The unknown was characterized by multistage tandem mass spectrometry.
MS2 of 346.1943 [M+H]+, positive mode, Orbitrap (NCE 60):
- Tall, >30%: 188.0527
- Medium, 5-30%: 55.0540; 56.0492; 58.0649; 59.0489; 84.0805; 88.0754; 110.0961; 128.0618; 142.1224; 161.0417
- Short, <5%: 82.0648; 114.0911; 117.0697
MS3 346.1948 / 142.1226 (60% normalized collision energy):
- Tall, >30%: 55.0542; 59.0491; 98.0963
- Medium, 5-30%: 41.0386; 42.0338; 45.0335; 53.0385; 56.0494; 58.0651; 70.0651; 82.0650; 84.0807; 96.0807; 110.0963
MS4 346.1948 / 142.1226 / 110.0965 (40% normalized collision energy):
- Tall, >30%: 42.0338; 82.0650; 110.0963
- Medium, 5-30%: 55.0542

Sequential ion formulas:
C19H28N3OS+, minus C11H12N2S gives C8H16NO+, minus CH4O gives C7H12N+
1. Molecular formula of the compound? C19H27N3OS
2. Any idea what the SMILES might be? c1(C)ncsc1-c1ccc(CNC2CCN(CCOC)CC2)cc1
